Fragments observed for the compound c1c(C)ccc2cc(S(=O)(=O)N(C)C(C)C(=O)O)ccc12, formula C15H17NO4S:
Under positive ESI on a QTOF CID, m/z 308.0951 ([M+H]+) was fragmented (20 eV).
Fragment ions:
141.0702 61
169.0767 19
205.0322 90
262.0899 100
